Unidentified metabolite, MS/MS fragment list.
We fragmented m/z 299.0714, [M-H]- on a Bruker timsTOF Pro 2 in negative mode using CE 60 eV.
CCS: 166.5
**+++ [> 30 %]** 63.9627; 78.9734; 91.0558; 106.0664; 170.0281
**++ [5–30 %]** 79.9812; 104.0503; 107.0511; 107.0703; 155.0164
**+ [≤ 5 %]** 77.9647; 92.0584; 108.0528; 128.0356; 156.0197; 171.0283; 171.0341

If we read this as [M-H]-, the neutral should be 299.0714 + 1.0073 = 300.0787 Da.
Formula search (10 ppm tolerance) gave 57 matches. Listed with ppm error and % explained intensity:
C9H17FN2O6S -1.5 ppm, 97%
C12H16N2O5S +2.3 ppm, 100%
C10H13FN6O2S -6.0 ppm, 100%
Parsimony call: C12H16N2O5S (+2.3 ppm, RDBE 6) beats C10H13FN6O2S, which covers the fragments equally but needs more heteroatom kinds.
Annotated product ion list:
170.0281 C7H8NO2S-, loss of pyroglutamic acid (C5H7NO3)
91.0558 C7H7-, loss of C5H8N2O5S
79.9812 H2NO2S-, loss of C12H13NO3
78.9734 HNO2S-, loss of C12H14NO3
63.9627 O2S-, loss of C12H15N2O3
Portions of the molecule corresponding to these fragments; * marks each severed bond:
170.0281 *NS(=O)(=O)c1ccc(C)cc1
91.0558 *c1ccc(C)cc1
79.9812 *NS(*)(=O)=O
78.9734 *NS(*)(=O)=O
Answer: C12H16N2O5S, Cc1ccc(S(=O)(=O)NC(CCC(N)=O)C(=O)O)cc1
